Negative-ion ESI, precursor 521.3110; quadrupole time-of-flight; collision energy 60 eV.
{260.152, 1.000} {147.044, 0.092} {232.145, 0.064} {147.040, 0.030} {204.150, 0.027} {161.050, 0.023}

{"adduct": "[2M-H]-", "formula": "C13H19N5O", "precursor_ion": "C26H37N10O2-", "fragments": "260.152 C13H18N5O-", "smiles": "CNC1CCCN(Cc2cc(=O)n3nccc3[nH]2)C1"}
